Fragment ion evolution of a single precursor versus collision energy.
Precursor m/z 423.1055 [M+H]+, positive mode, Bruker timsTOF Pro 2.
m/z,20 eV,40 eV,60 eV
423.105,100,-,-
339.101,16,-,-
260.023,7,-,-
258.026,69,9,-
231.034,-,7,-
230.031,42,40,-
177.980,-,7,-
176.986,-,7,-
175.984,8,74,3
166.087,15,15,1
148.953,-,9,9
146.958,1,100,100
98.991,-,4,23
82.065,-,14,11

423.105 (C19H23N2O5S2+) rules the low-energy spectrum, and 146.958 (C4H3O2S2+) rules the high-energy one.
Can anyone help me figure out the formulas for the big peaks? 339.101 C15H19N2O5S+, 258.026 C10H12NO3S2+, 230.031 C9H12NO2S2+, 175.984 C5H6NO2S2+, 166.087 C9H12NO2+, 146.958 C4H3O2S2+, 82.065 C5H8N+. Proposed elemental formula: C19H22N2O5S2. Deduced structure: C(NC(=O)C1CCN(S(=O)(=O)c2cccs2)CC1)C1COc2ccccc2O1. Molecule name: N-[(2,3-dihydro-1,4-benzodioxin-2-yl)methyl]-1-(thiophene-2-sulfonyl)piperidine-4-carboxamide.
